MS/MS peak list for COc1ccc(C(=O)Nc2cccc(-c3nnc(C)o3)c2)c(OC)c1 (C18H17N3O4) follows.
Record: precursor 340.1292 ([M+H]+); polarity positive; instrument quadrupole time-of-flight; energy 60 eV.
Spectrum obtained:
large (above 30% of base peak):
122.0370, 165.0553 [C9H9O3+]
medium (5-30%):
77.0396 [C6H5+], 79.0188, 92.0263, 94.0420, 107.0135, 107.0499 [C7H7O+], 109.0653 [C7H9O+], 135.0453 [C8H7O2+], 150.0319
small (below 5%):
79.0553 [C6H7+], 105.0341 [C7H5O+]
